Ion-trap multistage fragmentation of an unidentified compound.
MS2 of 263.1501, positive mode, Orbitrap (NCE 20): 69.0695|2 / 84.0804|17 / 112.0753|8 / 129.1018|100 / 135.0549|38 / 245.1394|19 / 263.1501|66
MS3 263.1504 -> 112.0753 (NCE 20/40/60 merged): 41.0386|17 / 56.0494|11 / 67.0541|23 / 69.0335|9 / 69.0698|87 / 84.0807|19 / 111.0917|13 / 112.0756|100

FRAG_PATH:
C13H19N4O2+ -(C7H9N3O)-> C6H10NO+
Q: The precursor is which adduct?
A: [M+H]+
Q: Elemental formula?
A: C13H18N4O2
Q: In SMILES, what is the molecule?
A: CCc1ncncc1C(=O)NC1CCCCNC1=O
